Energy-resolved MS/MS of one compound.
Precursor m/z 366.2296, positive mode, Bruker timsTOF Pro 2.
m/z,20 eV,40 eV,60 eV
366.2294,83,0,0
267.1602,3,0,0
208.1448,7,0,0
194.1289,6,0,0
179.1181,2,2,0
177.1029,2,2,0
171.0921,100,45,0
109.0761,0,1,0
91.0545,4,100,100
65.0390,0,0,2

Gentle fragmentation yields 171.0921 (C11H11N2+) as the main ion, while stronger fragmentation makes 91.0545 (C7H7+) the main ion.
Precursor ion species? [M+H]+. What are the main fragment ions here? 171.0921 C11H11N2+; 91.0545 C7H7+. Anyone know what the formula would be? C21H27N5O. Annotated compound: (2S,3S)-N-[(1-benzyl-1H-pyrazol-4-yl)methyl]-2-(1-ethyl-1H-imidazol-2-yl)oxan-3-amine. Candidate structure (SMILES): c1cnc(C2OCCCC2NCc2cnn(Cc3ccccc3)c2)n1CC.
